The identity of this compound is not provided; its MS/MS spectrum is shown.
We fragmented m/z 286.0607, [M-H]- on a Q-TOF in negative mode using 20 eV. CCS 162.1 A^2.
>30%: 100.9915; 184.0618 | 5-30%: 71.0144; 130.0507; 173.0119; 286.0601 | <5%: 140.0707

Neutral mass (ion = [M-H]-): 286.0607 + 1.0073 = 287.0680 Da.
There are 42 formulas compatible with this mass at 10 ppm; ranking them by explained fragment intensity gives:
C7H15FN3O6P -1.0 ppm, 100%
C11H14ClN3O4 +2.4 ppm, 100%
C9H13N5O4S -3.0 ppm, 100%
C10H14N3O5P +3.0 ppm, 100%
Candidates C11H14ClN3O4 and C9H13N5O4S share identical fragment coverage; final call C11H14ClN3O4 (+2.4 ppm, RDBE 6).
Interpretation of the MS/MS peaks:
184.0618 C8H10NO4-, loss of C3H3ClN2
130.0507 C5H8NO3-, loss of C6H5ClN2O
100.9915 C3H2ClN2-, loss of C8H11NO4
71.0144 C3H3O2-, loss of C8H10ClN3O2
Structural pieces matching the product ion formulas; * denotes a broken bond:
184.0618 *CCC(=O)N1CCOCC1C(=O)O
130.0507 *N1CCOCC1C(=O)O
100.9915 *n1cc(Cl)cn1
71.0144 *CC(*)C(=O)O
The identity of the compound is O=C(O)C1COCCN1C(=O)CCn1cc(Cl)cn1, formula C11H14ClN3O4.
